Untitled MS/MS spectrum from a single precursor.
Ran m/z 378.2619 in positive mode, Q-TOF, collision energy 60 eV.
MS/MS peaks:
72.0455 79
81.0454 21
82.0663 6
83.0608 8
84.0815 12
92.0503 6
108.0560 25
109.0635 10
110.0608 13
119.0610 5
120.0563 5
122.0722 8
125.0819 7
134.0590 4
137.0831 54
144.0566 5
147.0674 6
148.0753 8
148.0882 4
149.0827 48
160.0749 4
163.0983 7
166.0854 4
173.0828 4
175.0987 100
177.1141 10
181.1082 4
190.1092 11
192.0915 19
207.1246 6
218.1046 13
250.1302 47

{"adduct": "[M+H]+", "precursor_ion": "C18H32N7O2+", "fragments": "218.1046 C10H12N5O+; 175.0987 C9H11N4+; 149.0827 C7H9N4+; 137.0831 C6H9N4+; 110.0608 C6H8NO+; 108.0560 C5H6N3+; 81.0454 C4H5N2+; 72.0455 C3H6NO+", "diagnostic_ions": "84.0815 = tetrahydropyridinium (piperidine type)", "formula": "C18H31N7O2", "rdbe": "7", "groups": "methoxy; secondary amine; aniline nitrogen; urea; piperidine; pyrrolidine; pyrimidine", "smiles": "CNc1nccc(N2CC(NC3CCN(C(=O)N(C)C)CC3)C(OC)C2)n1"}
